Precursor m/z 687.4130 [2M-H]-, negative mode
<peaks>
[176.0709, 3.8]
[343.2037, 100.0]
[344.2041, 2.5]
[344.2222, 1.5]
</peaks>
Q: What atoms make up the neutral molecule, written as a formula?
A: C20H28N2O3
Q: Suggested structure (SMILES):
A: Cc1cc(C(=O)N2CCCN(C(=O)CC3CCCC3)CC2)ccc1O
Q: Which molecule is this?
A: 2-cyclopentyl-1-[4-(4-hydroxy-3-methylbenzoyl)-1,4-diazepan-1-yl]ethan-1-one
Q: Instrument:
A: Bruker timsTOF Pro 2
Q: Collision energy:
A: 60 eV
Q: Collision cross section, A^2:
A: 266.6
